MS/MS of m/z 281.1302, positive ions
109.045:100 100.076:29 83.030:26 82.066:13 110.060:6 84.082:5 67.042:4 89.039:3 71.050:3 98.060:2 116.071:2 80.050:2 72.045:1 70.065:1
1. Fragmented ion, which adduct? [M+H]+
2. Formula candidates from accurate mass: C11H18F2N2O4 (-1.9 ppm), C14H17FN2O3 (+2.2 ppm), C9H21ClN6S (-2.7 ppm), C9H17F5N2O2 (+6.8 ppm); 25 CHNOPSFCl formulas within 10 ppm
3. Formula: C14H17FN2O3
4. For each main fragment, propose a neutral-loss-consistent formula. 110.060 C6H8NO+, 109.045 C7H6F+, 100.076 C5H10NO+, 84.082 C5H10N+, 82.066 C5H8N+, 67.042 C4H5N+
5. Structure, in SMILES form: c1ccc(F)cc1CC(=O)N1CCCC(O)(C(N)=O)C1
6. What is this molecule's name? 1-[2-(3-fluorophenyl)acetyl]-3-hydroxypiperidine-3-carboxamide
7. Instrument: Bruker timsTOF Pro 2
8. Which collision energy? 60 eV
9. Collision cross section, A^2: 159.7
